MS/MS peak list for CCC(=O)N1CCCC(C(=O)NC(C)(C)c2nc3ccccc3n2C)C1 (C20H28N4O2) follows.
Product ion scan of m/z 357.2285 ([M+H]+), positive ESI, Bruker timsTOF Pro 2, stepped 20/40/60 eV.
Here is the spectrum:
84.0816 (43, C5H10N+), 92.0502 (32, C6H6N+), 112.0766 (87, C6H10NO+), 132.0692 (32, C8H8N2+), 133.0769 (276, C8H9N2+), 140.1076 (27, C8H14NO+), 157.0770 (20, C10H9N2+), 158.0845 (51, C10H10N2+), 168.1026 (42, C9H14NO2+), 173.1084 (999, C11H13N2+), 357.2293 (917, C20H29N4O2+)
